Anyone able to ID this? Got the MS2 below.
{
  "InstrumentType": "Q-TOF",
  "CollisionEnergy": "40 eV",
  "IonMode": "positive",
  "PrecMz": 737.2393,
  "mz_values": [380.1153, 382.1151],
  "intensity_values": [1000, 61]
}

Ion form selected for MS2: [2M+Na]+. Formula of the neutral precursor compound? C17H19N5O2S. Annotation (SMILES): CC(=O)Nc1ncccc1NC(=O)c1cc2c(C(C)C)nn(C)c2s1.
